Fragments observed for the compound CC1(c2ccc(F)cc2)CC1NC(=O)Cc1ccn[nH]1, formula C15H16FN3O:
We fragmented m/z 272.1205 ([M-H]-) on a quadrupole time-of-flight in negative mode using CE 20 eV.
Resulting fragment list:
272.1211	100	C15H15FN3O-
124.0509	51	C5H6N3O-
81.0463	30	C4H5N2-
107.0249	14	C5H3N2O-
245.1094	12	C14H14FN2O-
190.0668	9	C11H9FNO-
162.0722	2	C10H9FN-
Collision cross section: 165.8
